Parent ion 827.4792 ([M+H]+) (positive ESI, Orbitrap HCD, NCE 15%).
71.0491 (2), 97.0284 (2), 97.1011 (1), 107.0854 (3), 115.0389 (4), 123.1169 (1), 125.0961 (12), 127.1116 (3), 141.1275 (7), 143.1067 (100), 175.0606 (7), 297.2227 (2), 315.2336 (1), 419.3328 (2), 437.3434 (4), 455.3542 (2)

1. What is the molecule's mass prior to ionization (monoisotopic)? 826.4715
2. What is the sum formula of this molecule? C43H70O15
3. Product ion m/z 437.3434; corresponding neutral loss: C13H26O13
4. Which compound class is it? Steroidal glycosides
5. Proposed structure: CC(=O)OC1C(O)COC(OC2CCC34CC35CCC3(C)C(C6(C)CCC(C(C)(C)O)O6)C(O)CC3(C)C5CC(OC3OC(CO)C(O)C(O)C3O)C4C2(C)C)C1O
6. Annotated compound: Isoastragaloside II
7. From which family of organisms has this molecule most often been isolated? Fabaceae
